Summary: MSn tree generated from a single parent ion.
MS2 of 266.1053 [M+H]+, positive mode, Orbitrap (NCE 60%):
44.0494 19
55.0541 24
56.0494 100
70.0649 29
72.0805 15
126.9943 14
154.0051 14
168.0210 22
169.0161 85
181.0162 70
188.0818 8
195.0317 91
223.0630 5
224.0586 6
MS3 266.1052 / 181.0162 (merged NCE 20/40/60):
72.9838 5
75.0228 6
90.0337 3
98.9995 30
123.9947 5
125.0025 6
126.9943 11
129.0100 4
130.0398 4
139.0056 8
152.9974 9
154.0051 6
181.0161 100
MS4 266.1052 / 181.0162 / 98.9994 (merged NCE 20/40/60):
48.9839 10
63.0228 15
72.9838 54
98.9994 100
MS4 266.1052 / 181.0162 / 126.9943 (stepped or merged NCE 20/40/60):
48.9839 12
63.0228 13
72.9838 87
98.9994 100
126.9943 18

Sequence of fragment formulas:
C13H17ClN3O+, minus C5H11N gives C8H6ClN2O+, minus C2H2N2 gives C6H4ClO+
{"formula": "C13H16ClN3O", "smiles": "CC1CCN(c2nc3cc(Cl)ccc3o2)CCN1"}
